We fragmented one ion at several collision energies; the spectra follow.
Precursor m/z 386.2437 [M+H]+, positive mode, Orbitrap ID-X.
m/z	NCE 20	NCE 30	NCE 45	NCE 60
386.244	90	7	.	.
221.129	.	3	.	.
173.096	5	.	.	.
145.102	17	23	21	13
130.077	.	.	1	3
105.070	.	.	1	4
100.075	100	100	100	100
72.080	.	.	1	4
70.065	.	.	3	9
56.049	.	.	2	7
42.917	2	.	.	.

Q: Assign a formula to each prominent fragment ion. 145.102 C11H13+, 100.075 C5H10NO+
Neutral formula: C22H31N3O3
Structure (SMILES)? Cc1cc(C)cc(C2(C(=O)N3CCN(C(=O)CN4CCOCC4)CC3)CC2)c1
